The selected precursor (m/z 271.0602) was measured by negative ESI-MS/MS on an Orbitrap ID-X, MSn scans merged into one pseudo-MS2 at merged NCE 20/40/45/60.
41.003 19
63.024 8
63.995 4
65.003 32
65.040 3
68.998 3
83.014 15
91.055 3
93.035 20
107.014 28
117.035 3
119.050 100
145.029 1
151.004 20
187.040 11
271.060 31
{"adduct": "[M-H]-", "formula": "C15H12O5", "fragments": "151.004 C7H3O4-, 119.050 C8H7O-, 117.035 C8H5O-, 107.014 C6H3O2-, 93.035 C6H5O-, 63.024 C5H3-", "class": "Phenylpropanoids and polyketides > Linear 1,3-diarylpropanoids", "np_class": "Shikimates and Phenylpropanoids; Flavonoids", "smiles": "O=C(C=Cc1ccc(O)cc1)c1c(O)cc(O)cc1O", "name": "naringenin chalcone"}
